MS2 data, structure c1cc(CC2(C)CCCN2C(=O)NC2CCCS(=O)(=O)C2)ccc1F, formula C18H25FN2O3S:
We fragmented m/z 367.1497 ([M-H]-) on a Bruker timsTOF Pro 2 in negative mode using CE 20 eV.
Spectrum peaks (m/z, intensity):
           mz Abundance [%]
===========================
       78.987             3
       93.002             3
      131.017            29
      148.044            10
      235.126           100
      367.151            68
Ion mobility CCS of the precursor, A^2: 187.8
